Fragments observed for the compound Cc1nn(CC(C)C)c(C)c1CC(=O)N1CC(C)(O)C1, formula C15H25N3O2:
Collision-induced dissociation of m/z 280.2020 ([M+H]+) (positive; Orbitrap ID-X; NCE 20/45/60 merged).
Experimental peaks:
S (30-100%) | 109.076, 280.202
M (5-30%) | 70.065, 88.076, 137.071, 165.139, 224.139
W (0-5%) | 57.070, 68.049, 110.047, 125.071, 166.098
